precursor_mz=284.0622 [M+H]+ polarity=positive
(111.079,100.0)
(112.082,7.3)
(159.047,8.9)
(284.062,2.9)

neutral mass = 283.0546
formula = C12H14ClN3OS
fragments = 159.047 C5H9N3OS+
smiles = Cc1nnc(CS(=O)Cc2cccc(Cl)c2)n1C
name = 3-{[(3-chlorophenyl)methanesulfinyl]methyl}-4,5-dimethyl-4H-1,2,4-triazole
instrument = Bruker timsTOF Pro 2
collision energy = 20 eV
ccs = 152.5
